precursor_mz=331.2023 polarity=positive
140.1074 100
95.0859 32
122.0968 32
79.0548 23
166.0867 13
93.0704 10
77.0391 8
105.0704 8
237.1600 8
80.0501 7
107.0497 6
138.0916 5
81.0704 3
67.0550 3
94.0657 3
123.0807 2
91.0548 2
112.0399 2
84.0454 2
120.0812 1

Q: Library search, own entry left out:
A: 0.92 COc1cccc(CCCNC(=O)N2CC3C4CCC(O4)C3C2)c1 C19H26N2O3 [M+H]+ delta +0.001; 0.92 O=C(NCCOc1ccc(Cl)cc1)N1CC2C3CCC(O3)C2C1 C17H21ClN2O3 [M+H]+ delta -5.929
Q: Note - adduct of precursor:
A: [M+H]+
Q: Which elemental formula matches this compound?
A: C19H26N2O3
Q: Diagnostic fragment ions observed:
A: 77.0391 = phenyl
Q: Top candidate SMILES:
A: CCC(COc1ccccc1)NC(=O)N1CC2C3CCC(O3)C2C1
Q: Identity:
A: N-(1-phenoxybutan-2-yl)-10-oxa-4-azatricyclo[5.2.1.0,2,6]decane-4-carboxamide
Q: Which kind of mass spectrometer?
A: Bruker timsTOF Pro 2
Q: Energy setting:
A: 40 eV
Q: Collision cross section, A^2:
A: 183.6
